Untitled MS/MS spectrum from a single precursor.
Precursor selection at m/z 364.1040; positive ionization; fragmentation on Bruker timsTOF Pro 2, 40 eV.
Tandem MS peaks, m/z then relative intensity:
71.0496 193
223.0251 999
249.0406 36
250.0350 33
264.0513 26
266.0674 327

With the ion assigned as [M+H]+, the free molecule has mass 364.1040 - 1.0073 = 363.0967.
Within 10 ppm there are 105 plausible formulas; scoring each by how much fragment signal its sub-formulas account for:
C18H13N5O4 -0.1 ppm, 100%
C18H21NO3S2 +1.2 ppm, 100%
C15H17ClF3N3O2 +1.6 ppm, 100%
C17H17NO8 +3.6 ppm, 100%
Same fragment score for C15H17ClF3N3O2 and C18H13N5O4; reported formula C15H17ClF3N3O2 (error +1.6 ppm, RDBE 7).
Assigned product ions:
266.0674 C10H12ClF3N3+, loss of C5H6O2
250.0350 C9H8ClF3N3+, loss of C6H10O2
249.0406 C10H9ClF3N2+, loss of C5H9NO2
223.0251 C8H7ClF3N2+, loss of C7H11NO2
71.0496 C4H7O+, loss of C11H11ClF3N3O
Product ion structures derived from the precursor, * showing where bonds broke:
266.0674 *N1CCN(c2ncc(C(F)(F)F)cc2Cl)CC1
249.0406 *CCN(CC*)c1ncc(C(F)(F)F)cc1Cl
71.0496 *C1CCCO1
The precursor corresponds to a C15H17ClF3N3O2 species with structure O=C(C1CCCO1)N1CCN(c2ncc(C(F)(F)F)cc2Cl)CC1.
